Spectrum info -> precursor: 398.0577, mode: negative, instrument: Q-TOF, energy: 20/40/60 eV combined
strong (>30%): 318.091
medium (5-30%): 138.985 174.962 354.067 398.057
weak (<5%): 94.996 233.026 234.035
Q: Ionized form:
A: [M-H]-
Q: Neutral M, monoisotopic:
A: 399.0656
Q: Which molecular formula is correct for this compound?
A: C16H18ClN3O5S
Q: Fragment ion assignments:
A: 354.067 C15H17ClN3O3S-, 318.091 C15H16N3O3S-, 138.985 C6H3O2S-
Q: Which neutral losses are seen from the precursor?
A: CO2 (carbon dioxide) to 354.067
Q: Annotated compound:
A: 2-chloro-4-{[5-methyl-1-(oxan-4-yl)-1H-pyrazol-4-yl]sulfamoyl}benzoic acid
Q: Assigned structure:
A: Cc1c(NS(=O)(=O)c2ccc(C(=O)O)c(Cl)c2)cnn1C1CCOCC1
